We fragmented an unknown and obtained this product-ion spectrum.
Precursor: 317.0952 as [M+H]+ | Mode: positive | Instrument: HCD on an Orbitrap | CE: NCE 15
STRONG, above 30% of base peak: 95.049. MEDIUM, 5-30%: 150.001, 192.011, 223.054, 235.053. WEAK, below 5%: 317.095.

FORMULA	C16H16N2O3S
SMILES	Cc1ccc(CN(C)C(=O)c2c(-c3cccs3)noc2C)o1
